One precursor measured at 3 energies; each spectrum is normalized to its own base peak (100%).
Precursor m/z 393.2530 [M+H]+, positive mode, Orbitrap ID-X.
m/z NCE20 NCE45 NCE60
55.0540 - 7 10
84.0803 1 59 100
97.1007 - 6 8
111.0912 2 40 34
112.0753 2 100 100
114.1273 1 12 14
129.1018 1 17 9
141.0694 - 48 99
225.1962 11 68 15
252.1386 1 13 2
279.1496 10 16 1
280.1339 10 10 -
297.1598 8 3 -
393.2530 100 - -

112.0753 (C6H10NO+) becomes the base peak at high energy, while 393.2530 (C25H33N2O2+) holds that role at low energy.
- Fragment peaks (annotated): 280.1339 C18H18NO2+; 279.1496 C18H19N2O+; 252.1386 C17H18NO+; 225.1962 C13H25N2O+; 141.0694 C11H9+; 129.1018 C6H13N2O+; 114.1273 C7H16N+; 112.0753 C6H10NO+
- Which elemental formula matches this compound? C25H32N2O2
- Deduced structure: O=C(NC1CCCCCC1)C1CCCN(C(=O)Cc2cccc3ccccc23)C1
- Known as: N-CYCLOHEPTYL-1-[2-(NAPHTHALEN-1-YL)ACETYL]PIPERIDINE-3-CARBOXAMIDE
